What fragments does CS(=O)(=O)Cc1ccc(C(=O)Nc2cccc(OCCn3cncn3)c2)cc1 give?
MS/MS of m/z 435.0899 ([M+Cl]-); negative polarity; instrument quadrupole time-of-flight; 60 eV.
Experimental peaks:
* 320.1277 -> 100 [C18H16N4O2-],
* 223.0645 -> 51,
* 224.0725 -> 43 [C14H10NO2-],
* 134.0248 -> 36 [C7H4NO2-],
* 107.0369 -> 15,
* 225.0810 -> 14,
* 321.1269 -> 14,
* 196.0784 -> 7 [C13H10NO-]
CCS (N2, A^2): 284.4
